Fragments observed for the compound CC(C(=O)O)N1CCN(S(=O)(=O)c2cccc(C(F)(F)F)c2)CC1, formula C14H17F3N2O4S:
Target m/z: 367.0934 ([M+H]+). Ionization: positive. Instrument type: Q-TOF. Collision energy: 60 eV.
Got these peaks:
{113.1085, 1.00} "C6H13N2+",{84.0820, 0.22} "C5H10N+",{97.0771, 0.16} "C5H9N2+",{88.0769, 0.09} "C4H10NO+",{116.0716, 0.08} "C5H10NO2+",{72.0822, 0.07} "C4H10N+",{84.0694, 0.06} "C4H8N2+",{98.0847, 0.06} "C5H10N2+"
CCS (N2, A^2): 182.0
